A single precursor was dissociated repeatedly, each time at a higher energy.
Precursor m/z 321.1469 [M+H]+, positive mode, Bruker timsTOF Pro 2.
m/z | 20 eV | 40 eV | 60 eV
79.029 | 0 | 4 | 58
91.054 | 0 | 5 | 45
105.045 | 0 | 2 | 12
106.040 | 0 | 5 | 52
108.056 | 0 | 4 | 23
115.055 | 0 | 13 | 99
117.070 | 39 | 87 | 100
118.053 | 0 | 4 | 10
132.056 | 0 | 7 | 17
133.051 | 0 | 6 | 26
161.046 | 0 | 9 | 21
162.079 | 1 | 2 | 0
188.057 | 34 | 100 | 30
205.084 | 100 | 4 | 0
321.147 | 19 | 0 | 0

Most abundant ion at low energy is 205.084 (C8H9N6O+); at high energy it is 117.070 (C9H9+).
{"fragments": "205.084 C8H9N6O+, 188.057 C8H6N5O+, 133.051 C6H5N4+, 118.053 C7H6N2+, 117.070 C9H9+, 115.055 C9H7+, 91.054 C7H7+, 79.029 C4H3N2+", "formula": "C17H16N6O", "smiles": "O=C(Nc1cnn(-c2ncccn2)c1)NC1CCc2ccccc21"}
